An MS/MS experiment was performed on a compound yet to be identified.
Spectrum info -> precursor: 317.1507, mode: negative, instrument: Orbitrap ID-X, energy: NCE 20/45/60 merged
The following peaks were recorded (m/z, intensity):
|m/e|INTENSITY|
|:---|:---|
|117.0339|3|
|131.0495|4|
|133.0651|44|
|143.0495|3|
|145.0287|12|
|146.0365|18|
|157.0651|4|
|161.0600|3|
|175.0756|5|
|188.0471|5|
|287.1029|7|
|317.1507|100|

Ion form [M-H]-; neutral M computed as 317.1507 + 1.0073 = 318.1580.
Mass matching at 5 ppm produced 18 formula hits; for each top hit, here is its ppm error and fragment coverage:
C17H22N2O4 +0.1 ppm, 100%
C8H24FN6O4P -0.3 ppm, 75%
C10H22N8O2S -2.1 ppm, 78%
C11H23N6O3P +3.3 ppm, 76%
C10H19FN8O3 +4.9 ppm, 80%
We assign C17H22N2O4, which fits the MS/MS peaks best (+0.1 ppm; RDBE = 8).
Peak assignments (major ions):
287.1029 C15H15N2O4-, loss of C2H6
188.0471 C11H8O3-, loss of C6H13N2O
146.0365 C9H6O2-, loss of C8H15N2O2
145.0287 C9H5O2-, loss of C8H16N2O2
133.0651 C9H9O-, loss of C8H12N2O3
Verdict: COc1ccccc1C1C(C(C)=O)=C(O)C(=O)N1CCN(C)C (formula C17H22N2O4).
